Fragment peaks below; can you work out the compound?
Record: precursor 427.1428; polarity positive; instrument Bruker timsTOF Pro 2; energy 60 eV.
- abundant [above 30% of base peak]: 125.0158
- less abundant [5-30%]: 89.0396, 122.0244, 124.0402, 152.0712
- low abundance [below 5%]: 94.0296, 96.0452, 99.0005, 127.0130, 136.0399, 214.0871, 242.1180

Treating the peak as [M+H]+ leaves a neutral of 427.1428 - 1.0073 = 426.1355 Da.
Of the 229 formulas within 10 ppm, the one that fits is C23H23ClN2O4 (+2.1 ppm, RDBE 13).
Assigned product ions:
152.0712 C8H10NO2+, loss of C15H14ClNO2
125.0158 C7H6Cl+, loss of C16H18N2O4; chlorobenzyl
124.0402 C6H6NO2+, loss of C17H18ClNO2
122.0244 C6H4NO2+, loss of C17H20ClNO2
89.0396 C7H5+, loss of C16H19ClN2O4
Structural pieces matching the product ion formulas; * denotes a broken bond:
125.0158 *Cc1ccccc1Cl
124.0402 *C(=O)c1ccc(=O)n(*)c1
122.0244 *C(=O)c1ccc(=O)n(*)c1
89.0396 *Cc1ccccc1*
Formula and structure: C23H23ClN2O4; CCOc1ccc(OCC)c(NC(=O)c2ccc(=O)n(Cc3ccccc3Cl)c2)c1
